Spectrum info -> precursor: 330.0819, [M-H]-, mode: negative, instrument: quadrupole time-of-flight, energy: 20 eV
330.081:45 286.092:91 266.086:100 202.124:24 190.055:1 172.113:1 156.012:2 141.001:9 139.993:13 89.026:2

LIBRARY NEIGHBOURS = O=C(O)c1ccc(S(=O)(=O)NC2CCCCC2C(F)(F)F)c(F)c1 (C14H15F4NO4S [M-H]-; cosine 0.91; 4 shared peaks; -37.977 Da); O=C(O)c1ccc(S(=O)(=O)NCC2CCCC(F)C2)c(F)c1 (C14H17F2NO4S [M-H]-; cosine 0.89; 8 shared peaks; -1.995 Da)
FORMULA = C14H18FNO5S
FRAGMENTS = 286.092 C13H17FNO3S-; 266.086 C13H16NO3S-; 139.993 C6H4O2S-
NEUTRAL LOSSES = CO2 (carbon dioxide) to 286.092
SMILES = CC1COCCC1CNS(=O)(=O)c1ccc(C(=O)O)cc1F
NAME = 3-fluoro-4-{[(3-methyloxan-4-yl)methyl]sulfamoyl}benzoic acid
